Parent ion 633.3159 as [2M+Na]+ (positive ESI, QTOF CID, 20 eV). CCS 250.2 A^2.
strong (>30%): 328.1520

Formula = C17H23NO4
Precursor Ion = C34H46N2NaO8+
